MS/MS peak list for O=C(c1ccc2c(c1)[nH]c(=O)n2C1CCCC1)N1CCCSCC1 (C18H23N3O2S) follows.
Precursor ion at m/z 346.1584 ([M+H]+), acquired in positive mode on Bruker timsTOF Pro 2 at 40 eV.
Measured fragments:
- Dominant, above 30% of base peak: 161.035
- Intermediate, 5-30%: 133.040; 229.097
Collision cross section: 189.2
